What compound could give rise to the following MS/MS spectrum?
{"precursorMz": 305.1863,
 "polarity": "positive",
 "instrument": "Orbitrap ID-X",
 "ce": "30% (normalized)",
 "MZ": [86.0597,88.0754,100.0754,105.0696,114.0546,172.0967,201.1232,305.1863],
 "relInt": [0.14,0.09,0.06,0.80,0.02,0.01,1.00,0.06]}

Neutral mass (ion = [M+H]+): 305.1863 - 1.0073 = 304.1790 Da.
Candidates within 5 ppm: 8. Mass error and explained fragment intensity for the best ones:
C17H24N2O3 +1.1 ppm, 100%
C10H24N8OS -1.2 ppm, 99%
C15H26F2N2S +1.8 ppm, 86%
C14H25FN2O4 -2.7 ppm, 62%
m/z 114.0546 cannot arise from C10H24N8OS, but from C17H24N2O3 it is readily C5H8NO2+.
Chosen: C17H24N2O3. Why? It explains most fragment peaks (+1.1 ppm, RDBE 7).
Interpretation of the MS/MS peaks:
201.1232 C9H17N2O3+, loss of C8H8
105.0696 C8H9+, loss of C9H16N2O3
100.0754 C5H10NO+, loss of C12H15NO2; methylene-morpholinium
88.0754 C4H10NO+, loss of C13H15NO2
86.0597 C4H8NO+, loss of C13H17NO2
Possible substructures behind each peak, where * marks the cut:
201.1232 *N1CCOC(C(=O)N2CCOCC2)C1
105.0696 *C(C)c1ccccc1
88.0754 *N1CCOCC1
86.0597 *N1CCOCC1
The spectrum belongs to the C17H24N2O3 compound CC(c1ccccc1)N1CCOC(C(=O)N2CCOCC2)C1.
